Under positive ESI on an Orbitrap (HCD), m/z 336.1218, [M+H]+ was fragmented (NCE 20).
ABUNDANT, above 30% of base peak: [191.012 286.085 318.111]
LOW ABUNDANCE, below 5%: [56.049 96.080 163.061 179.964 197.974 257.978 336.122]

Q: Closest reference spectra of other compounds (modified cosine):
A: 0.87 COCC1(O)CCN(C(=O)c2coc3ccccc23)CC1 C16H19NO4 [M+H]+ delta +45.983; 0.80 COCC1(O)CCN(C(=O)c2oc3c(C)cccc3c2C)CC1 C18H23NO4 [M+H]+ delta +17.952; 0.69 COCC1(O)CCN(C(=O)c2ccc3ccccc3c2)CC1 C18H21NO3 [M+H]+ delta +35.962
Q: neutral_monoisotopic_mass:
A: 335.1145
Q: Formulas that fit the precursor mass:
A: C15H17F4NO3 (+0.2 ppm), C15H18ClN5O2 (-1.1 ppm), C10H15F2N7O4 (-2.5 ppm); 37 CHNOPSFCl formulas within 5 ppm
Q: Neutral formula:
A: C15H17F4NO3
Q: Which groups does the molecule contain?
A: amide, alcohol, methoxy, benzene ring, piperidine, trifluoromethyl, aryl fluoride
Q: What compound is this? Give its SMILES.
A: COCC1(O)CCN(C(=O)c2cc(C(F)(F)F)ccc2F)CC1
